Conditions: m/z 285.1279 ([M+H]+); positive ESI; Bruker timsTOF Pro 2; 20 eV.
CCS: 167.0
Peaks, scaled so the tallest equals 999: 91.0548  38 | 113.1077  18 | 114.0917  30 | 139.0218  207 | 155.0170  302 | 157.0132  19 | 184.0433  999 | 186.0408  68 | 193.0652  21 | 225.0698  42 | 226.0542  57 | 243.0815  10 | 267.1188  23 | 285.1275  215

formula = C13H20N2O3S
fragments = 184.0433 C8H10NO2S+; 155.0170 C7H7O2S+; 139.0218 C7H7OS+
smiles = Cc1ccc(S(=O)(=O)NCCC(=O)NC(C)C)cc1
name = 3-(4-methylbenzenesulfonamido)-N-(propan-2-yl)propanamide
